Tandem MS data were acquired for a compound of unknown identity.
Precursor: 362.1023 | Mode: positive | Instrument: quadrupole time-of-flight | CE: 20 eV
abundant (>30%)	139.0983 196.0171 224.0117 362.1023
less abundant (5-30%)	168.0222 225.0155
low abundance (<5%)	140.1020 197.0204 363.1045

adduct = [M+H]+
formula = C16H16ClN5O3
smiles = O=C(CN1C(=O)COc2ccc(Cl)cc21)N1CCC(n2cncn2)C1
name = 6-chloro-4-{2-oxo-2-[3-(1H-1,2,4-triazol-1-yl)pyrrolidin-1-yl]ethyl}-3,4-dihydro-2H-1,4-benzoxazin-3-one
